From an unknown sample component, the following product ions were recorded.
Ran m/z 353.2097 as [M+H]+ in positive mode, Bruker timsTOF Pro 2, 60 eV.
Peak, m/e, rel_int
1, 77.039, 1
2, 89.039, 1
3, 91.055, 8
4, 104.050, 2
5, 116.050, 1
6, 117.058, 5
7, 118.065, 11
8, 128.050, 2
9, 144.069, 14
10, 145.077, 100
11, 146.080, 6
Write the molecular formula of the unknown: C19H24N6O
Any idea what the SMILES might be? CN1C(=O)CC(CNCc2ccc3c(c2)ncn3C)C1c1nccn1C
